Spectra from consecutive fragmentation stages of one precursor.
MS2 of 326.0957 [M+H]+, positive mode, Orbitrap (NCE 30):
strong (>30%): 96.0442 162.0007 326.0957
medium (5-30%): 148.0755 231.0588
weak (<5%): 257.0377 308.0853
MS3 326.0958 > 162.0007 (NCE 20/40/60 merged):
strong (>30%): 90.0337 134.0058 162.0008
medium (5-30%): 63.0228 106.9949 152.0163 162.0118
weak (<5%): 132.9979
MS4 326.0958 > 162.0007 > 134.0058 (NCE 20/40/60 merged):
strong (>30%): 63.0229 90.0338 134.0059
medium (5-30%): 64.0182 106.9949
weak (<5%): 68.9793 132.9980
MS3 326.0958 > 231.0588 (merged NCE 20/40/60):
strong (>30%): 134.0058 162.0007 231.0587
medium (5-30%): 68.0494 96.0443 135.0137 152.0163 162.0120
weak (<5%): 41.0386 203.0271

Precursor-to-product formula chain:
C17H16N3O2S+ -(C9H12N2O)-> C8H4NOS+ -(CO)-> C7H4NS+
C17H16N3O2S+ -(C5H5NO)-> C12H11N2OS+
{"formula": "C17H15N3O2S", "smiles": "O=C(c1ccc2ncsc2c1)N1CC(COc2cccnc2)C1"}
